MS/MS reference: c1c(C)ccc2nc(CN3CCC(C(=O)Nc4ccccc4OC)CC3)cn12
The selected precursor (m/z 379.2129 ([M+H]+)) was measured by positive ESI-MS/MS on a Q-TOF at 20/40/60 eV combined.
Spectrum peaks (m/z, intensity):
intense, above 30% of base peak	145.077; 379.214; 256.145
moderate, 5-30%	119.061
faint, below 5%	92.050; 268.146
Collision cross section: 195.9
